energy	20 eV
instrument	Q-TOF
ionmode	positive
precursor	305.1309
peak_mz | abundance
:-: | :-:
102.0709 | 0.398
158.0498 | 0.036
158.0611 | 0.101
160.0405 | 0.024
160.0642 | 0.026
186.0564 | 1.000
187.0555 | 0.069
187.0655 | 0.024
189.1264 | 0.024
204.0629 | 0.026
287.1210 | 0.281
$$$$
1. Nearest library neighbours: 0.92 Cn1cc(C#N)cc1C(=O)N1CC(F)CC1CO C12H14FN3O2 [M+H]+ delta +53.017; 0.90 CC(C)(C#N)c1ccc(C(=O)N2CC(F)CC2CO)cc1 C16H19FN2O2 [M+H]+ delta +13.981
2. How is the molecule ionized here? [M+H]+
3. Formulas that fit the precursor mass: C11H21ClN6S (-0.2 ppm), C14H14F2N6 (-3.9 ppm), C16H17FN2O3 (+4.3 ppm), C9H14F2N8O2 (+9.4 ppm); 43 CHNOPSFCl formulas within 10 ppm
4. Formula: C16H17FN2O3
5. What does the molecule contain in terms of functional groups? amide, alcohol, benzene ring, pyridine, pyrrolidine
6. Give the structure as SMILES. O=C(Cn1ccc2ccccc2c1=O)N1CC(F)CC1CO
